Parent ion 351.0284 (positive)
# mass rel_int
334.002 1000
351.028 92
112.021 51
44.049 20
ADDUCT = [M+H]+
FORMULA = C12H10ClF3N4OS
FRAGMENTS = 334.002 C12H8ClF3N3OS+
RDBE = 8
SMILES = CC(N)c1ncc(C(=O)Nc2cc(C(F)(F)F)c(Cl)cn2)s1
INSTRUMENT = Orbitrap ID-X
COLLISION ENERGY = NCE 15
